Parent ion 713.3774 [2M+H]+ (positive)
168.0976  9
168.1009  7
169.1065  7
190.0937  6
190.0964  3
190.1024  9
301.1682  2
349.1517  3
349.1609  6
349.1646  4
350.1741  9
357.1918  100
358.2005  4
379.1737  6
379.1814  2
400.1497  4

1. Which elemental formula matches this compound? C19H24N4O3
2. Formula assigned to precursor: C38H49N8O6+
3. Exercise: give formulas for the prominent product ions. 357.1918 C19H25N4O3+; 168.1009 C9H14NO2+
4. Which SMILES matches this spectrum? CCC(=O)N1CCCC(C(=O)N(C)Cc2nc3ccccc3c(=O)[nH]2)C1
5. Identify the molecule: N-methyl-N-[(4-oxo-3,4-dihydroquinazolin-2-yl)methyl]-1-propanoylpiperidine-3-carboxamide
6. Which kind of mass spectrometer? Bruker timsTOF Pro 2
7. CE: 40 eV
8. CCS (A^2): 254.9
